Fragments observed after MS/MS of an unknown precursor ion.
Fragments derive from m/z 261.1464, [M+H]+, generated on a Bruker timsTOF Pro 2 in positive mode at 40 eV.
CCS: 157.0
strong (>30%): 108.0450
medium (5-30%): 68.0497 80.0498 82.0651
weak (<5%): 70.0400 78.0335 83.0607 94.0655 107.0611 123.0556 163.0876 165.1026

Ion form [M+H]+; neutral M computed as 261.1464 - 1.0073 = 260.1391.
There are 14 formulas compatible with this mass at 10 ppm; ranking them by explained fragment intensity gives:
C12H16N6O +2.2 ppm, 100%
C9H17FN6O2 -2.2 ppm, 100%
C10H21N4O2P -4.2 ppm, 100%
C11H21ClN4O -4.9 ppm, 32%
Coverage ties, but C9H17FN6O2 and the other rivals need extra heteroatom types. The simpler C12H16N6O is right (+2.2 ppm; RDBE 8).
Diagnostic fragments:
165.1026 C9H13N2O+, loss of C3H4N4
123.0556 C6H7N2O+, loss of C6H10N4
108.0450 C6H6NO+, loss of C6H11N5
83.0607 C4H7N2+, loss of C8H10N4O
82.0651 C5H8N+, loss of C7H9N5O
80.0498 C5H6N+, loss of C7H11N5O
70.0400 C2H4N3+, loss of C10H13N3O
68.0497 C4H6N+, loss of C8H11N5O
Explained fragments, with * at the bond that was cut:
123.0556 *NC(=O)c1cccn1C
108.0450 *C(=O)c1cccn1C
83.0607 *NC1CNCC1*
82.0651 *c1cccn1C
Best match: C(=O)(NC1CNCC1n1ccnn1)c1cccn1C [C12H16N6O]
